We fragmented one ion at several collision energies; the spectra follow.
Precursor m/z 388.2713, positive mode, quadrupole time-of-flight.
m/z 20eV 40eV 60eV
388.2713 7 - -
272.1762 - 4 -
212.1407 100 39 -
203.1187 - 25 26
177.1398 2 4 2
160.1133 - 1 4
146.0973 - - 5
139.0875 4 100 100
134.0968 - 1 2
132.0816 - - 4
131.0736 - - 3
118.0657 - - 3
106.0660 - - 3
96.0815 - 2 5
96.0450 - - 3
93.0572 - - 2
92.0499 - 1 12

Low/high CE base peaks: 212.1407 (C10H18N3O2+) / 139.0875 (C7H11N2O+).
1. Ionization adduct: [M+H]+
2. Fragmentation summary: 212.1407 C10H18N3O2+; 203.1187 C12H15N2O+; 139.0875 C7H11N2O+; 92.0499 C6H6N+
3. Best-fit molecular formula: C21H33N5O2
4. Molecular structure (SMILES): CN(C)C(=O)CN1CCC(NC(=O)N2CCC(Cc3cccnc3)CC2)CC1
5. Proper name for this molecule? N-{1-[(dimethylcarbamoyl)methyl]piperidin-4-yl}-4-[(pyridin-3-yl)methyl]piperidine-1-carboxamide
